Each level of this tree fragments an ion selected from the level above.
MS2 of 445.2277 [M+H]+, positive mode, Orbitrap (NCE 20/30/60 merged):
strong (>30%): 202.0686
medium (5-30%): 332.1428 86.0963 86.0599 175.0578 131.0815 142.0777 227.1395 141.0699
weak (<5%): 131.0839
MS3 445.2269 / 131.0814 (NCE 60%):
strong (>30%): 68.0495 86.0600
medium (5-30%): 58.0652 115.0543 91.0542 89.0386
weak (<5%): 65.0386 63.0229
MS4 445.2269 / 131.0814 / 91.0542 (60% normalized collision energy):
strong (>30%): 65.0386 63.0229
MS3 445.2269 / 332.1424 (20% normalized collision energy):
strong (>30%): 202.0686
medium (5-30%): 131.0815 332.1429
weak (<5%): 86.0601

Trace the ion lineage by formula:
C23H33N4O3S+, minus C18H22N2OS gives C5H11N2O2+
C23H33N4O3S+, minus C6H11NO gives C17H22N3O2S+
Q: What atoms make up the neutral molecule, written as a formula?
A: C23H32N4O3S
Q: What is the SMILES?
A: Cc1ncsc1-c1ccc(C(C)NC(=O)C2CC(O)CN2C(=O)C(N)C(C)(C)C)cc1
Q: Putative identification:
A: E3 ligase Ligand 1A
